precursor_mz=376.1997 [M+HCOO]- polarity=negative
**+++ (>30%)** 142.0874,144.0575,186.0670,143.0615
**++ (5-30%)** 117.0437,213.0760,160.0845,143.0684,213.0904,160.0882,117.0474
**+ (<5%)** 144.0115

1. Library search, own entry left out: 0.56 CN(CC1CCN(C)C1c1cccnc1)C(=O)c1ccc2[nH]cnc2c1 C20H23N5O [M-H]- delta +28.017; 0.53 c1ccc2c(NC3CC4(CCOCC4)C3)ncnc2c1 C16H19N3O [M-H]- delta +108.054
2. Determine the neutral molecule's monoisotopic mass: 331.2008
3. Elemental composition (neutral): C17H25N5O2
4. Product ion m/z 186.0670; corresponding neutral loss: C8H18N2O3
5. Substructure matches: alcohol; urea; benzene ring
6. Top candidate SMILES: CC(C)CC(CO)NC(=O)NC(C)c1cccc(-n2cncn2)c1
7. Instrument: Bruker timsTOF Pro 2
8. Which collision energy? 40 eV
9. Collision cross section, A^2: 192.0
